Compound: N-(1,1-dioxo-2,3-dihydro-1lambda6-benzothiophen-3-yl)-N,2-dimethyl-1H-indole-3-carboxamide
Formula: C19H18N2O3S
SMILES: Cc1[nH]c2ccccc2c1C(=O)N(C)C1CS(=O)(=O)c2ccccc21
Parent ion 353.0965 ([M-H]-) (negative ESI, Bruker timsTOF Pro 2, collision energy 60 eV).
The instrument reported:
77.0407:3 119.0506:4 129.0584:8 130.0670:100 132.0839:6
